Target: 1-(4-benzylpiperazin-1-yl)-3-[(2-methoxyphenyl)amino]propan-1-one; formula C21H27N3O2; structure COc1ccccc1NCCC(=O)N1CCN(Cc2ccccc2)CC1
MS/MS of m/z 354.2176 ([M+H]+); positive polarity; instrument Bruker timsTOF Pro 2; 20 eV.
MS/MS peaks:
strong (>30%): 136.076 [C8H10NO+] 219.150 [C13H19N2O+] 354.218 [C21H28N3O2+]
medium (5-30%): 177.139 [C11H17N2+] 231.150 [C14H19N2O+]
weak (<5%): 91.055 [C7H7+] 226.123
Ion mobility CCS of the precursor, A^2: 196.2
